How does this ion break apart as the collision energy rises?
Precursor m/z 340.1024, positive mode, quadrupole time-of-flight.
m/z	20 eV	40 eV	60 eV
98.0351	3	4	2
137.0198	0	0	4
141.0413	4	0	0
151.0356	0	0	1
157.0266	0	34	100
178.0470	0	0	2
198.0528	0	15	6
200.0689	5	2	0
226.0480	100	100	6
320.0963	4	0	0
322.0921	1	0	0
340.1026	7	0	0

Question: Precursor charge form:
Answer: [M+H]+
Question: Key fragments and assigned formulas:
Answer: 226.0480 C11H7F3NO+, 198.0528 C10H7F3N+
Question: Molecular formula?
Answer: C14H12F3N5O2
Question: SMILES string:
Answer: Cn1c(C(=O)NCc2n[nH]c(=O)[nH]2)cc2cc(C(F)(F)F)ccc21
